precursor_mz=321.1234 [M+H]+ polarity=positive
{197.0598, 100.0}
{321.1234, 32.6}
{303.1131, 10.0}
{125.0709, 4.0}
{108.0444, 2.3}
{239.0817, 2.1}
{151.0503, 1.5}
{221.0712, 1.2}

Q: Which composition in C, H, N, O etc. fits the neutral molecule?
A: C19H16N2O3
Q: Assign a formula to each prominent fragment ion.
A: 303.1131 C19H15N2O2+, 197.0598 C13H9O2+, 125.0709 C6H9N2O+
Q: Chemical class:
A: Benzenoids > Benzene and substituted derivatives > Diphenylethers
Q: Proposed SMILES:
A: Cc1ccc(C=NNC(=O)c2ccccc2Oc2ccccc2)o1
Q: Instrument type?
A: Orbitrap ID-X
Q: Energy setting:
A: NCE 20%
